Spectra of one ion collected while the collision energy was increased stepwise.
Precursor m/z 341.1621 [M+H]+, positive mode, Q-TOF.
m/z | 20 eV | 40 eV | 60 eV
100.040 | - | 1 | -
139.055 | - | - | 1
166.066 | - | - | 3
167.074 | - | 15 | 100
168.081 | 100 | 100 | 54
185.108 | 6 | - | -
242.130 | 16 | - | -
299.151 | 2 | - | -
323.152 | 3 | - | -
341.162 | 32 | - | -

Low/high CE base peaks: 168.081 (C12H10N+) / 167.074 (C12H9N+).
FRAGMENTS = 242.130 C14H16N3O+, 168.081 C12H10N+, 167.074 C12H9N+
FORMULA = C18H20N4O3
SMILES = CC(=O)NCC(=O)NCC(=O)NC(c1ccccc1)c1ccccn1
NAME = 2-acetamido-N-({[phenyl(pyridin-2-yl)methyl]carbamoyl}methyl)acetamide
